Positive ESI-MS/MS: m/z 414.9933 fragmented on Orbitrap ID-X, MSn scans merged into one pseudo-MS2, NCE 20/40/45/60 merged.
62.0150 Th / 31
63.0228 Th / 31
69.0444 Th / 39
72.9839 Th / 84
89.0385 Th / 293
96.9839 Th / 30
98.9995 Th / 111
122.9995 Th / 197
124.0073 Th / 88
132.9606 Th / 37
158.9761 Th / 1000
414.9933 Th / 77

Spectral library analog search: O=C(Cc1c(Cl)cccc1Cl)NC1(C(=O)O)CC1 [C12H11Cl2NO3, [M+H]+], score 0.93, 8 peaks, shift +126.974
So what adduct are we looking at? [M+H]+
MONOISOTOPIC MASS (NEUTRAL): 413.9860
So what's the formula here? C18H14Cl4N2O
Connectivity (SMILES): Clc1ccc(COC(Cn2ccnc2)c2ccc(Cl)cc2Cl)c(Cl)c1
Identity: Miconazole
